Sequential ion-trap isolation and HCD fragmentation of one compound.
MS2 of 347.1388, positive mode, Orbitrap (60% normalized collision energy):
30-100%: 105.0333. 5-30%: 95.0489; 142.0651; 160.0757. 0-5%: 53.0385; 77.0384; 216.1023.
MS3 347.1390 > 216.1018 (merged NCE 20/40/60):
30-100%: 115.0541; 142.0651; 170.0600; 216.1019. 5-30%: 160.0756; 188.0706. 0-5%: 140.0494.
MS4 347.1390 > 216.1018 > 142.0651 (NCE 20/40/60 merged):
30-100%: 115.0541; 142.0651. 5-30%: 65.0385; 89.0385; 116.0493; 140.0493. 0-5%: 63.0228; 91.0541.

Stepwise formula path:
C21H19N2O3+ -(C8H5NO)-> C13H14NO2+ -(C3H6O2)-> C10H8N+
Which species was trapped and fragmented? [M+H]+. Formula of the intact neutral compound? C21H18N2O3. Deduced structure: CCOC(=O)CC1(C#N)c2ccccc2C=CN1C(=O)c1ccccc1.
